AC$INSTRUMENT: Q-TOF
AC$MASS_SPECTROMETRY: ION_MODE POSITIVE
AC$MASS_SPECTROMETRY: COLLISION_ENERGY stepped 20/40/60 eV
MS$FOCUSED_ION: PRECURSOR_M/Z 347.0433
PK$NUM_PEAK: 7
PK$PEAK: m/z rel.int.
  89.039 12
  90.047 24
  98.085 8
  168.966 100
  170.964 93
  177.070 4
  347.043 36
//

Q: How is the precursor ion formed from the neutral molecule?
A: [M+H]+
Q: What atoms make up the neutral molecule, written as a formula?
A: C13H19BrN2O2S
Q: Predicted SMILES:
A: CS(=O)(=O)N1CCCN(Cc2ccc(Br)cc2)CC1
